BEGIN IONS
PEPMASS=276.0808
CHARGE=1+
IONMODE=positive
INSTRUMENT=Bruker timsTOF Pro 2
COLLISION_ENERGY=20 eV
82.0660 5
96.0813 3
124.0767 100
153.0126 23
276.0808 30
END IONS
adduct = [M+H]+
precursor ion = C13H14N3O2S+
fragments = 153.0126 C6H5N2OS+, 124.0767 C7H10NO+, 82.0660 C5H8N+
formula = C13H13N3O2S
smiles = CC(C)c1cnc(Cn2cnc3ccsc3c2=O)o1
